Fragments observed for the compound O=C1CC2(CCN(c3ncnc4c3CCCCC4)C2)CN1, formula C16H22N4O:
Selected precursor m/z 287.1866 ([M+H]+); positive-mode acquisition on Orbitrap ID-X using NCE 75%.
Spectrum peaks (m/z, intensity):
M/Z | Intensity | label
84.081 | 22 | C5H10N+
122.096 | 24 | 
148.087 | 34 | C8H10N3+
149.107 | 23 | C9H13N2+
160.087 | 22 | C9H10N3+
164.118 | 33 | C9H14N3+
176.118 | 100 | C10H14N3+
287.187 | 20 | C16H23N4O+
